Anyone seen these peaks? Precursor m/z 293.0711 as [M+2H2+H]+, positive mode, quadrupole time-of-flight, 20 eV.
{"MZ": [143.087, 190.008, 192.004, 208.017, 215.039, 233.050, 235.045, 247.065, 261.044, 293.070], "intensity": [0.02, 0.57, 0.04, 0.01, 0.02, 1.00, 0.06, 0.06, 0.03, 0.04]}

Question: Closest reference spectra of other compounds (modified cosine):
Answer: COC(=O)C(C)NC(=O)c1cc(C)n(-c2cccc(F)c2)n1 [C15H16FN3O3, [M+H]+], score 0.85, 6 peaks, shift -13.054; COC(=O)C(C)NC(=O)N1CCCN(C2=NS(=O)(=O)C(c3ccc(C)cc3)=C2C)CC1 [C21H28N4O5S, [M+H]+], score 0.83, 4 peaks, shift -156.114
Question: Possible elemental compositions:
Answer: C12H6ClFN6 (-0.4 ppm), C9H9FN4O4S (-1.1 ppm), C11H13ClN2O3S (-3.5 ppm), C8H16O7S2 (-4.2 ppm), C10H5FN8S (-5.8 ppm); 58 CHNOPSFCl formulas within 10 ppm
Question: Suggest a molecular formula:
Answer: C11H13ClN2O3S
Question: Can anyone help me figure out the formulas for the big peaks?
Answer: 247.065 C10H16ClN2OS+, 233.050 C9H14ClN2OS+, 190.008 C7H9ClNOS+
Question: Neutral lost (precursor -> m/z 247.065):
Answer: CH2O2
Question: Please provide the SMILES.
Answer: CNC(=O)C1CN(C(=O)c2ccc(Cl)s2)CCO1
Question: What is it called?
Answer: 4-(5-chlorothiophene-2-carbonyl)-N-methylmorpholine-2-carboxamide
